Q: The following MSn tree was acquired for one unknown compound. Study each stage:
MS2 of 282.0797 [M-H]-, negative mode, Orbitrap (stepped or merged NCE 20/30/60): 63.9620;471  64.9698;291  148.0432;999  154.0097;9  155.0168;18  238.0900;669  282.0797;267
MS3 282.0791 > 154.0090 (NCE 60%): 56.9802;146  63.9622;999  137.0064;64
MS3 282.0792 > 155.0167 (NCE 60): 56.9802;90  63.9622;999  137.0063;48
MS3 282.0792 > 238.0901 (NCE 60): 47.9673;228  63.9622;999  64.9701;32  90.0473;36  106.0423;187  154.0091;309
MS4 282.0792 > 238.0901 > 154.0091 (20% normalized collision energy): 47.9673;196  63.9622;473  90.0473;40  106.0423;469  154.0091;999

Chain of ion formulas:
C13H16NO4S- -(C6H10NO2)-> C7H6O2S-
C13H16NO4S- -(C6H9NO2)-> C7H7O2S-
C13H16NO4S- -(CO2)-> C12H16NO2S- -(C5H10N)-> C7H6O2S-
formula: C13H17NO4S
smiles: Cc1ccc(S(=O)(=O)N2CCCCC2)cc1C(=O)O
